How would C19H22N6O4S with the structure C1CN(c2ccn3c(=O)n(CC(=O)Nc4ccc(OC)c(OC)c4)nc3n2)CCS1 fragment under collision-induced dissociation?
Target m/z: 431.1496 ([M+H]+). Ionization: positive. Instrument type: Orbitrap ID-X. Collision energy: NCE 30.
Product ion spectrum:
Abundant (>30%) at m/z 197.0857 250.0757.
Less abundant (5-30%) at m/z 192.0656 223.0651 431.1505.
Low abundance (<5%) at m/z 235.0701 238.0760 240.0917.
